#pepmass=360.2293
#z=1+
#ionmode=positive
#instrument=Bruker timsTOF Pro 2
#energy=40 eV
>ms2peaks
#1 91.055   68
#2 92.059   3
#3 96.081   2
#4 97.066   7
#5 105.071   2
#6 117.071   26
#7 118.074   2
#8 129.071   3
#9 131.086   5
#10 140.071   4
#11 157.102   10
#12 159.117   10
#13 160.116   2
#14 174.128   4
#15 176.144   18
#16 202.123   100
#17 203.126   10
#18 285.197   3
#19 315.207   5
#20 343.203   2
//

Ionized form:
[M+H]+
Monoisotopic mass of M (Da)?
359.2209
What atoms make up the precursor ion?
C20H30N3O3+
MS2 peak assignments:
202.123 C13H16NO+; 176.144 C12H18N+; 159.117 C12H15+; 157.102 C12H13+; 131.086 C10H11+; 117.071 C9H9+; 97.066 C6H9O+; 91.055 C7H7+
Give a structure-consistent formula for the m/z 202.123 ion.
C13H16NO+
Fragment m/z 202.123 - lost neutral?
C7H14N2O2
Diagnostic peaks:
91.055 = benzyl/tropylium
What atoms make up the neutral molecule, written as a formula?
C20H29N3O3
Ring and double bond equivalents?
8
Which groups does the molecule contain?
amide, urea, benzene ring, piperidine
Suggested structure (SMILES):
NC(=O)C1(CNC(=O)N2CCC(Cc3ccccc3)CC2)CCOCC1
